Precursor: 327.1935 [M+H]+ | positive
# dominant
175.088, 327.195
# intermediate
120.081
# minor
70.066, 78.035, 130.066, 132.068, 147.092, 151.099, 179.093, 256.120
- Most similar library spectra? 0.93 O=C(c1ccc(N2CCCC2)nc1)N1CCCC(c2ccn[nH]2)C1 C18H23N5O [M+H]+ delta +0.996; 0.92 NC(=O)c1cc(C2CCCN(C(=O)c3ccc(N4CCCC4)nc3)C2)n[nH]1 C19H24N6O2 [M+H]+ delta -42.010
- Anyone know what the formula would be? C17H22N6O
- Please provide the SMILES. CCc1nnc2n1CCN(C(=O)c1ccc(N3CCCC3)nc1)C2
- MS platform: Bruker timsTOF Pro 2
- CE: stepped 20/40/60 eV
- CCS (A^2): 186.7
